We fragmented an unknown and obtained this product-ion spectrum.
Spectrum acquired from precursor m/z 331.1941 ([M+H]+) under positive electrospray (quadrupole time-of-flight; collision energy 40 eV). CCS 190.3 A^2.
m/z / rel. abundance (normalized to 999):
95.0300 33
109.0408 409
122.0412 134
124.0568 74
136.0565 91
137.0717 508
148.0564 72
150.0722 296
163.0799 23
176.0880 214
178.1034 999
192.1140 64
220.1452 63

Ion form [M+H]+; neutral M computed as 331.1941 - 1.0073 = 330.1868.
Formula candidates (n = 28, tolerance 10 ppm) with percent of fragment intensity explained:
C15H24F2N4O2 +0.3 ppm, 90%
C16H28FN2O2P -1.3 ppm, 86%
C18H23FN4O +3.7 ppm, 100%
C15H27FN4OS -6.5 ppm, 90%
C13H26N6O2S +9.2 ppm, 92%
Flag: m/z 95.0300 has no C13H26N6O2S-derived formula; C18H23FN4O gives C6H4F+.
Taking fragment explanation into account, C18H23FN4O ranks highest (+3.7 ppm; RDBE 9).
Sub-formulas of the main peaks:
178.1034 C11H13FN+, loss of C7H11N3O
176.0880 C11H11FN+, loss of C7H13N3O
150.0722 C9H9FN+, loss of C9H15N3O
148.0564 C9H7FN+, loss of C9H17N3O
137.0717 C7H9N2O+, loss of C11H15FN2
136.0565 C8H7FN+, loss of C10H17N3O
124.0568 C7H7FN+, loss of C11H17N3O
122.0412 C7H5FN+, loss of C11H19N3O
109.0408 C5H5N2O+, loss of C13H19FN2
Explained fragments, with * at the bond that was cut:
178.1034 *C1CCCN(c2cccc(F)c2)C1
176.0880 *C1CCCN(c2cccc(F)c2)C1
137.0717 *C(=O)c1cc(C)nn1CC
109.0408 *C(=O)c1cc(C)nn1*
Pretty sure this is 1-ethyl-N-[1-(3-fluorophenyl)piperidin-3-yl]-3-methyl-1H-pyrazole-5-carboxamide, C18H23FN4O, SMILES CCn1nc(C)cc1C(=O)NC1CCCN(c2cccc(F)c2)C1.
